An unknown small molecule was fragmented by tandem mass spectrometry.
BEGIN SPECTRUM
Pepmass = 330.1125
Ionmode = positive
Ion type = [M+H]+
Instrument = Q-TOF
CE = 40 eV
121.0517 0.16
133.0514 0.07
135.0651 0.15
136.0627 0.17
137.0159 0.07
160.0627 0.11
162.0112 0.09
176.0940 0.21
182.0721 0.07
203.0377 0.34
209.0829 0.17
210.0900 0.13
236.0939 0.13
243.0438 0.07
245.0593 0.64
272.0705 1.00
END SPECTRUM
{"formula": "C16H16ClN5O", "name": "2-(3-chlorophenyl)-5-methyl-4-{[1,2,4]triazolo[4,3-a]pyrazin-8-yl}morpholine", "smiles": "CC1COC(c2cccc(Cl)c2)CN1c1nccn2cnnc12"}
